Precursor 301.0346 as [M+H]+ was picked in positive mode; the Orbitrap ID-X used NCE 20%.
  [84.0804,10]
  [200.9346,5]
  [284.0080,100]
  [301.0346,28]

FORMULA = C12H14BrFN2O
FRAGMENTS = 284.0080 C12H12BrFNO+; 200.9346 C7H3BrFO+; 84.0804 C5H10N+
NEUTRAL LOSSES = H3N (ammonia) to 284.0080
SMILES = NCC1CCCN1C(=O)c1ccc(Br)cc1F
